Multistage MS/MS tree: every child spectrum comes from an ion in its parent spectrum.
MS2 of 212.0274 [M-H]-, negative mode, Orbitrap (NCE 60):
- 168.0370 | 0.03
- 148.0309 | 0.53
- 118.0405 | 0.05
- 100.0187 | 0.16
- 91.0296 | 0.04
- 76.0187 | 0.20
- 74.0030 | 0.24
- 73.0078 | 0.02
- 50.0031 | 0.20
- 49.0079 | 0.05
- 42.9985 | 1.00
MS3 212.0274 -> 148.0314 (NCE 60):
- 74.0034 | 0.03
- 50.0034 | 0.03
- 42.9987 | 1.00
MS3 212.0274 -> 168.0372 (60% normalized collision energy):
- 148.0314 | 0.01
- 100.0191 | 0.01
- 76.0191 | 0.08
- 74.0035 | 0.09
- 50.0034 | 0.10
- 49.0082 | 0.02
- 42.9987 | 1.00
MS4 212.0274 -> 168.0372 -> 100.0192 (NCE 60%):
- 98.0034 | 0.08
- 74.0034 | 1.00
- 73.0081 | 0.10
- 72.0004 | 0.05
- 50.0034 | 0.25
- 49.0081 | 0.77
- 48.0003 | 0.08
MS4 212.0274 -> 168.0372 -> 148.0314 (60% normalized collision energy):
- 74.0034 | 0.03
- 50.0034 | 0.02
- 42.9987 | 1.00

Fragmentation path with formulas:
C8H4F2N3O2- -(CHFO2)-> C7H3FN3-
C8H4F2N3O2- -(CO2)-> C7H4F2N3- -(FH)-> C7H3FN3-
Q: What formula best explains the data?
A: C8H5F2N3O2
Q: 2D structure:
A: O=C(O)c1ccc2nnc(C(F)F)n2c1
